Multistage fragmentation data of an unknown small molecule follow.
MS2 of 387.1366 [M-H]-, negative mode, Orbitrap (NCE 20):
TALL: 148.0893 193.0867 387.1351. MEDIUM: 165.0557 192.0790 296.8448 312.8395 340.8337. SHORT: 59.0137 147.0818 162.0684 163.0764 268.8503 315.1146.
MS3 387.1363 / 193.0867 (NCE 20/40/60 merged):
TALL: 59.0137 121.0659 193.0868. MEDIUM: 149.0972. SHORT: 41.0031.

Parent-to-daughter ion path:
C22H24ClO4-, minus C11H11ClO gives C11H13O3-
- What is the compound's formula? C22H25ClO4
- What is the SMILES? Cc1c(CCC(=O)O)ccc(OCc2cc(Cl)cc3c2OC(C)(C)C3)c1C
